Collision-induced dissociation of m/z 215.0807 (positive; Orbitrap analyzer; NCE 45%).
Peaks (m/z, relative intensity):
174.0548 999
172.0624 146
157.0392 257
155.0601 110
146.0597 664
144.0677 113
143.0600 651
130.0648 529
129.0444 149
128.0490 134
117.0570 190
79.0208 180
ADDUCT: [M+H-H2O]+
NEUTRAL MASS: 232.0848
FORMULA: C12H12N2O3
RDBE: 8
GROUPS: carboxylic acid; methoxy; benzene ring; pyrazole
SMILES: COc1ccc(C)cc1-n1ccc(C(=O)O)n1
NAME: 1-(2-methoxy-5-methylphenyl)-1H-pyrazole-3-carboxylic acid
